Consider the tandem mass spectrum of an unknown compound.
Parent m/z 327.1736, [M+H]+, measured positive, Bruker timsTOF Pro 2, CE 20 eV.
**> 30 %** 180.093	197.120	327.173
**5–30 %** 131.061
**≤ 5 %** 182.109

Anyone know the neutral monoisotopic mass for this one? 326.1655. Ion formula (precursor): C17H20FN6+. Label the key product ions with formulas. 197.120 C9H14FN4+, 180.093 C9H11FN3+, 131.061 C8H7N2+. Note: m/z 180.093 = C9H11FN3+. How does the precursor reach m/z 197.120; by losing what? C8H6N2. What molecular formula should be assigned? C17H19FN6. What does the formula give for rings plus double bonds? 11. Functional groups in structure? secondary amine, benzene ring, pyrrolidine, pyrazole. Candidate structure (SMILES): C1C(F)CC(CNCc2cccc3cn[nH]c23)N1c1cccnn1.
